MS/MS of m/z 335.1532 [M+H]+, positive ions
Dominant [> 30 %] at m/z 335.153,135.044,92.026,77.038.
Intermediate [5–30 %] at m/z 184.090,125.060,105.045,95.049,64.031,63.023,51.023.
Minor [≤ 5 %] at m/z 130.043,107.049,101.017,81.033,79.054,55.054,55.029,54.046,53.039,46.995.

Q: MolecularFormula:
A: C16H22N4O2S
Q: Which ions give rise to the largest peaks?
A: 135.044 C8H7O2+; 92.026 C6H4O+; 77.038 C6H5+
Q: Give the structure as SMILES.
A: CCCCn1c(CNC(=O)c2ccc(OC)cc2)nnc1SC
Q: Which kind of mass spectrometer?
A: Orbitrap ID-X, MSn scans merged into one pseudo-MS2
Q: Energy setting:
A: merged NCE 20/30/40/60
